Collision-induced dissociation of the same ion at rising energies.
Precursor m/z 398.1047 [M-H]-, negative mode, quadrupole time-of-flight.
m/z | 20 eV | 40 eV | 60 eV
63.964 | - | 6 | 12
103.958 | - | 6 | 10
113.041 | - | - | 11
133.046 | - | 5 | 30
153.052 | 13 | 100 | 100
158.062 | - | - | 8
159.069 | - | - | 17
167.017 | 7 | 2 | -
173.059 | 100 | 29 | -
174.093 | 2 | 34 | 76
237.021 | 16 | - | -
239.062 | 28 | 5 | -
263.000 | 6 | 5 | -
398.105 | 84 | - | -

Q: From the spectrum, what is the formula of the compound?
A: C19H20F3NO3S
Q: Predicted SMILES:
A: CC(C)c1cccc(NC(=O)CS(=O)(=O)Cc2ccccc2C(F)(F)F)c1
